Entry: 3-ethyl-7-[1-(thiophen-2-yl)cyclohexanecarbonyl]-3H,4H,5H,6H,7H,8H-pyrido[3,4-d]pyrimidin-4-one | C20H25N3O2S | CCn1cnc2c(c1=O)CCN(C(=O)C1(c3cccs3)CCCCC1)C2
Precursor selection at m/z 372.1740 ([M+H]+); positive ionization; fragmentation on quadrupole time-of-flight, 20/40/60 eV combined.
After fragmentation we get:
**>30%** 97.0113 [C5H5S+] 165.0737 [C10H13S+] 206.0931 [C10H12N3O2+] 372.1751 [C20H26N3O2S+]
**5-30%** 80.0502 81.0706 [C6H9+] 92.0502 135.0558 [C7H7N2O+] 163.0870 [C9H11N2O+] 178.0618 [C8H8N3O2+] 180.1136 [C9H14N3O+]
**<5%** 123.0269 [C7H7S+]
Collision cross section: 185.9
